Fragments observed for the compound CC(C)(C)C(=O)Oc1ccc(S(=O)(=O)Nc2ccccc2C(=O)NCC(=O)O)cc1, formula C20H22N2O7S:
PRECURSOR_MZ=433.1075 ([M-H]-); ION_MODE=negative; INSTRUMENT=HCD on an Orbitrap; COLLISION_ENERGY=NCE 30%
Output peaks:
mz 156.9959; I 61; ann C6H5O3S- | mz 208.0634; I 5 | mz 223.0868; I 7 | mz 287.0484; I 14; ann C14H11N2O3S- | mz 331.0380; I 16; ann C15H11N2O5S- | mz 389.1162; I 100; ann C19H21N2O5S- | mz 433.1062; I 7; ann C20H21N2O7S-
